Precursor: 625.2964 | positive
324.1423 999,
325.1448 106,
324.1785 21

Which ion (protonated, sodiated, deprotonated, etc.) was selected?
[2M+Na]+
Which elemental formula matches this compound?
C14H23NO6
Formula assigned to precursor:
C28H46N2NaO12+
Key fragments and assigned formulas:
324.1423 C14H23NNaO6+
MS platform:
Bruker timsTOF Pro 2
Which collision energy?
40 eV
